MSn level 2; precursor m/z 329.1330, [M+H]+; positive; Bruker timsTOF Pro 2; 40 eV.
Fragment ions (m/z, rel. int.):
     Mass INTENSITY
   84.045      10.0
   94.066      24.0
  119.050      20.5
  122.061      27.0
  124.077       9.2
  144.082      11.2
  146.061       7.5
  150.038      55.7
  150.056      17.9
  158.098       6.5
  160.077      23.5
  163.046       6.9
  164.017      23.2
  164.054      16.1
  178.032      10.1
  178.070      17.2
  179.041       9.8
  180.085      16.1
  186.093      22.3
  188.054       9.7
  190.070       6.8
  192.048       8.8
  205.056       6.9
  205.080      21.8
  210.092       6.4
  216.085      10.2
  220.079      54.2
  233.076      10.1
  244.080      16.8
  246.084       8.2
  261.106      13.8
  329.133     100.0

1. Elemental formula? C18H20N2O2S
2. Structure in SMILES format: Cc1ccc2c(c1)SCCCN2C(=O)c1oc(C2CC2)nc1C
